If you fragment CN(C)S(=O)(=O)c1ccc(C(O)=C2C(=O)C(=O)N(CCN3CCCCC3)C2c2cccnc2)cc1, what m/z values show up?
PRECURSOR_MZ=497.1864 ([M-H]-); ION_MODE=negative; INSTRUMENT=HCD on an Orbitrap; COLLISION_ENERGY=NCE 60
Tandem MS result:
Ion m/z | Int.
----- | -----
207.0671 | 1.00
108.0114 | 0.46
223.0619 | 0.31
64.9694 | 0.31
235.0618 | 0.20
243.0337 | 0.16
63.9616 | 0.15
242.0260 | 0.14
238.0486 | 0.12
287.0836 | 0.11
195.0674 | 0.10
244.0414 | 0.10
180.0804 | 0.10
141.0002 | 0.09
389.1722 | 0.09
222.0541 | 0.09
194.0591 | 0.08
315.0782 | 0.08
210.0540 | 0.08
145.0280 | 0.05
